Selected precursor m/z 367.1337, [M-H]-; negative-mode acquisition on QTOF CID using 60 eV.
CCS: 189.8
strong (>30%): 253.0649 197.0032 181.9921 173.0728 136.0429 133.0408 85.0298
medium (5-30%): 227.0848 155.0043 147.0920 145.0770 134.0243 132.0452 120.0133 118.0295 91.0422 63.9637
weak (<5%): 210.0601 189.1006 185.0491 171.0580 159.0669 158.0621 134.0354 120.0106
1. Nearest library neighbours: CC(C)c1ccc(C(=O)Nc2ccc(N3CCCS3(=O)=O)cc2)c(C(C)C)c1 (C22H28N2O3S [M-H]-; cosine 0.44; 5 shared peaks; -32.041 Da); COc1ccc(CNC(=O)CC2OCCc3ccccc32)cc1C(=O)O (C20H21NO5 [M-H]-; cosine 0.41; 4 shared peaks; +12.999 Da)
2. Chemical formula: C17H24N2O5S
3. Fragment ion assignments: 253.0649 C11H13N2O3S-, 197.0032 C7H5N2O3S-, 181.9921 C7H4NO3S-, 136.0429 C4H10NO2S-, 85.0298 C4H5O2-
4. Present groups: ester, amide, sulfonamide, benzene ring
5. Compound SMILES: CCOC(=O)C1(C(=O)Nc2cccc(S(=O)(=O)NC(C)(C)C)c2)CC1
